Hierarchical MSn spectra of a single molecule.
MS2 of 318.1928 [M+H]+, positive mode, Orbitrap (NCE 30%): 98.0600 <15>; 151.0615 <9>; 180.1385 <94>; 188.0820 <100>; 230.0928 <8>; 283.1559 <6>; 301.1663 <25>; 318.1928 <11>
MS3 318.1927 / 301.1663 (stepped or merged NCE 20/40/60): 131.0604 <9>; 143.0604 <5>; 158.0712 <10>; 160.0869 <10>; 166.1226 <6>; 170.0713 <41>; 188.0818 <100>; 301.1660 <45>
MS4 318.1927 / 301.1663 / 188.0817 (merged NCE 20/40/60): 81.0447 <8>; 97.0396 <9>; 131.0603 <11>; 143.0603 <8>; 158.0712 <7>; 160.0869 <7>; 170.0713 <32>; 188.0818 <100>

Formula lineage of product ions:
C16H24N5O2+, minus H3N gives C16H21N4O2+, minus C6H11NO gives C10H10N3O+
Formula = C16H23N5O2
Smiles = NC(=O)c1nccnc1N1CCC(CC(=O)N2CCCC2)CC1
